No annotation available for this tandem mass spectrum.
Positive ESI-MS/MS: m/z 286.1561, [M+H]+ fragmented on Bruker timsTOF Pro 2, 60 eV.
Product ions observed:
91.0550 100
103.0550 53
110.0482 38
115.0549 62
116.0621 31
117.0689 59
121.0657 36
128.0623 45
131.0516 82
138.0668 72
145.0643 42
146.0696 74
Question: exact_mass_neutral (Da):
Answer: 285.1477
Question: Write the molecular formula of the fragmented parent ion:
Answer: C16H20N3O2+
Question: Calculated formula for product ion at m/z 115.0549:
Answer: C9H7+
Question: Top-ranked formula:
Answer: C16H19N3O2
Question: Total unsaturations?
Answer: 9
Question: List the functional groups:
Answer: phenol, methoxy, aniline nitrogen, benzene ring, pyrimidine
Question: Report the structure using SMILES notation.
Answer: COc1ccc2c(c1)CCN(c1cc(O)nc(C)n1)CC2
